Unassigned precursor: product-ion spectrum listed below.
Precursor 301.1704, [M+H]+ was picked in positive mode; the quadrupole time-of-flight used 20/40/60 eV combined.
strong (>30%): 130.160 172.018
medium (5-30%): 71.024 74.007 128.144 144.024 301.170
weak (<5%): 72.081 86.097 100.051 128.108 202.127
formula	C13H24N4O2S
smiles	CC(C)CN(CC(C)C)C(=O)CSc1n[nH]c(=O)n1C
